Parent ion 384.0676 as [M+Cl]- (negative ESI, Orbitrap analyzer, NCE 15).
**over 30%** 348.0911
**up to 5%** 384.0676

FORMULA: C17H19NO5S
FRAGMENTS: 348.0911 C17H18NO5S-
RDBE: 9
SMILES: CC(O)(CNS(=O)(=O)Cc1ccccc1)c1ccc2c(c1)OCO2
